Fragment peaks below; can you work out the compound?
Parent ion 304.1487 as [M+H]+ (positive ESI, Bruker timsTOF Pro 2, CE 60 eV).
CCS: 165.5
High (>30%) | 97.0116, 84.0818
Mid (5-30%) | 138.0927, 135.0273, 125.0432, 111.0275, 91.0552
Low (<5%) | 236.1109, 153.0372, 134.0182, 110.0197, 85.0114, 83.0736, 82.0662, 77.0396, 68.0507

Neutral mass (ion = [M+H]+): 304.1487 - 1.0073 = 303.1414 Da.
formula_candidates=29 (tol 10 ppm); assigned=C16H21N3OS; error=+2.9 ppm; rdbe=8
Fragment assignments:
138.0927 C8H12NO+, loss of C8H10N2S
135.0273 C8H7S+, loss of C8H15N3O
125.0432 C7H9S+, loss of C9H13N3O
111.0275 C6H7S+, loss of C10H15N3O
97.0116 C5H5S+, loss of C11H17N3O
84.0818 C5H10N+, loss of C11H12N2OS
82.0662 C5H8N+, loss of C11H14N2OS
Putative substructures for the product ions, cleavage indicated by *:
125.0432 *CCCc1cccs1
111.0275 *CCc1cccs1
97.0116 *Cc1cccs1
84.0818 *CC1CCCN1*
The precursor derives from 1-{2-[(1H-pyrazol-1-yl)methyl]pyrrolidin-1-yl}-4-(thiophen-2-yl)butan-1-one (C16H21N3OS), SMILES O=C(CCCc1cccs1)N1CCCC1Cn1cccn1.
